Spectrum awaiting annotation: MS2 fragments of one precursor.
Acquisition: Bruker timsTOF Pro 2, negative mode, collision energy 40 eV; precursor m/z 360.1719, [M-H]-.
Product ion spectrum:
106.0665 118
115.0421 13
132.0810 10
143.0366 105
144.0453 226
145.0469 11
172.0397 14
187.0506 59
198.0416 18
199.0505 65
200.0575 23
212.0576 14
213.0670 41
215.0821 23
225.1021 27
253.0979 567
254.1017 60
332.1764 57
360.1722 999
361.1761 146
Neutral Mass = 361.1790
Precursor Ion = C22H22N3O2-
Fragments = 253.0979 C15H13N2O2-; 144.0453 C9H6NO-; 106.0665 C7H8N-
Formula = C22H23N3O2
Rdbe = 13
Groups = amide, aniline nitrogen, benzene ring, pyridine, piperidine
Name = 2-{4-[(2-methylphenyl)amino]piperidine-1-carbonyl}-1,4-dihydroquinolin-4-one
Smiles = Cc1ccccc1NC1CCN(C(=O)c2cc(=O)c3ccccc3[nH]2)CC1
